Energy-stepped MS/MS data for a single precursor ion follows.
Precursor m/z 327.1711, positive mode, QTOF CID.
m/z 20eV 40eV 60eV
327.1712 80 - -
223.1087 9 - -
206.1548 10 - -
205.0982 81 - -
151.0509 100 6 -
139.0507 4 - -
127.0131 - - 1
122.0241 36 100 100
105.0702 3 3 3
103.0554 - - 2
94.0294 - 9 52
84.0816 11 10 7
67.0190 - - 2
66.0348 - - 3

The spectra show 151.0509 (C7H7N2O2+) as the strongest signal at low energy, with 122.0241 (C6H4NO2+) taking its place at high energy.
What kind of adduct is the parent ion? [M+H]+
Best-fit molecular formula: C19H22N2O3
What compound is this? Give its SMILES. O=C(c1cccnc1O)N1CCC(OCCc2ccccc2)CC1
